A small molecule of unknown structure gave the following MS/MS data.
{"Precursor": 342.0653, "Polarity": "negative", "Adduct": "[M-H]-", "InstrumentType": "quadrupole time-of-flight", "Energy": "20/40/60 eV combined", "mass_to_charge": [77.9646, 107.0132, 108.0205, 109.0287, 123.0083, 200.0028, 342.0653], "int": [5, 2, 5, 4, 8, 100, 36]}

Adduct [M-H]- -> M = 342.0653 + 1.0073 = 343.0726 Da
Accurate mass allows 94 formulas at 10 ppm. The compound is C14H17NO7S (0.0 ppm, 7 rings plus double bonds).
Fragment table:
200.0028 C7H6NO4S-, loss of C7H10O3
109.0287 C6H5O2-, loss of C8H11NO5S
108.0205 C6H4O2-, loss of C8H12NO5S
77.9646 NO2S-, loss of C14H16O5
The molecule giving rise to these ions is O=C(O)C1(CNS(=O)(=O)c2cccc3c2OCO3)CCOCC1 (C14H17NO7S).
